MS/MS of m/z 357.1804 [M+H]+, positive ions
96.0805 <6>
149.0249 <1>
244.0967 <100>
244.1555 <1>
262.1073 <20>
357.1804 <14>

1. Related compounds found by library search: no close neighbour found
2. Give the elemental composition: C20H24N2O4
3. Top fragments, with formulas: 244.0967 C14H14NO3+; 96.0805 C6H10N+
4. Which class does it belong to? Benzoic acids and derivatives
5. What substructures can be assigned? amide, imide, benzene ring
6. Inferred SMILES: O=C1CCCCCN1C(=O)c1cccc(C(=O)N2CCCCCC2=O)c1
7. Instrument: Orbitrap ID-X
8. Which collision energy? NCE 15
